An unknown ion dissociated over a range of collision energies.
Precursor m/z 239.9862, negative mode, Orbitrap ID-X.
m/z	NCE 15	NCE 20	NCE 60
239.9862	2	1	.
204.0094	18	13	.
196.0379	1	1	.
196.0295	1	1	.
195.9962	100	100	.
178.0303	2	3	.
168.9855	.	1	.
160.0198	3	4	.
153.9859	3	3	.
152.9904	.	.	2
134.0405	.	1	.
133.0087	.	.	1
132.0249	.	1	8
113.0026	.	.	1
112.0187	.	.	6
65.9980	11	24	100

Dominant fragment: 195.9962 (C9H4ClFNO-) at low energy, 65.9980 (C3NO-) at high energy.
Adduct	[M-H]-
Formula	C10H5ClFNO3
Smiles	O=C(O)c1cnoc1-c1ccc(F)cc1Cl
